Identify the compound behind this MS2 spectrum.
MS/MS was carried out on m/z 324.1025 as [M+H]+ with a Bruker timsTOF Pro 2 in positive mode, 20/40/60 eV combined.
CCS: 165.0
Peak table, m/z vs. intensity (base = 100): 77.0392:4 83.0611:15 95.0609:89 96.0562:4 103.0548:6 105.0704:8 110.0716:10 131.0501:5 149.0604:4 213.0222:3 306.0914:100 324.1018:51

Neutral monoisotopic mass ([M+H]+): 324.1025 - 1.0073 = 323.0952 Da
Accurate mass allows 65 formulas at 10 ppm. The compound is C14H17N3O4S (+3.9 ppm, 8 rings plus double bonds).
Product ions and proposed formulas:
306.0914 C14H16N3O3S+, loss of water (H2O)
131.0501 C9H7O+, loss of C5H11N3O3S
110.0716 C5H8N3+, loss of C9H10O4S
105.0704 C8H9+, loss of C6H9N3O4S
103.0548 C8H7+, loss of C6H11N3O4S
95.0609 C5H7N2+, loss of C9H11NO4S
83.0611 C4H7N2+, loss of C10H11NO4S
Assign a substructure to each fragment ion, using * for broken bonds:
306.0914 *C(=O)c1ccc(CC)c(S(=O)(=O)NCc2cnn(C)c2)c1
131.0501 *C(=O)c1ccc(CC)c(*)c1
110.0716 *NCc1cnn(C)c1
105.0704 *c1ccc(CC)c(*)c1
These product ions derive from CCc1ccc(C(=O)O)cc1S(=O)(=O)NCc1cnn(C)c1, molecular formula C14H17N3O4S.
